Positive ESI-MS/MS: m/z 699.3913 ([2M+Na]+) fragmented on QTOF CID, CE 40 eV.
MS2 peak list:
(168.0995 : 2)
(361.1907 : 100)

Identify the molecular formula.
C18H27FN2O3
Inferred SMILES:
CC(O)CC1COCCN1C(=O)NCC(C)(C)c1cccc(F)c1
